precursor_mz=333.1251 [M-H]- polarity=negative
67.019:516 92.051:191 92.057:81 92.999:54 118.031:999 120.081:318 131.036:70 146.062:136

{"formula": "C20H18N2O3", "fragments": "146.062 C9H8NO-, 120.081 C8H10N-, 118.031 C7H4NO-, 92.051 C6H6N-, 67.019 C4H3O-", "smiles": "Cc1ccc(C)c(NC(=O)c2ccc(NC(=O)c3ccco3)cc2)c1", "instrument": "Bruker timsTOF Pro 2", "collision_energy": "60 eV", "ccs": "192.6"}
